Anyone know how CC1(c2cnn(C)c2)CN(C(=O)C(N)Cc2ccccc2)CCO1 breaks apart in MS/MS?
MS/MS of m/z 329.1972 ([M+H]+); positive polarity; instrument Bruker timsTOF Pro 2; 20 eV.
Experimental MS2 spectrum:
over 30%	182.130 [C9H16N3O+] 329.198 [C18H25N4O2+]
5 to 30%	120.081 [C8H10N+] 210.125 [C10H16N3O2+] 247.145 [C14H19N2O2+] 123.092 [C7H11N2+]
up to 5%	312.173 [C18H22N3O2+] 164.119 [C9H14N3+] 311.188 [C18H23N4O+]
CCS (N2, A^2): 175.7
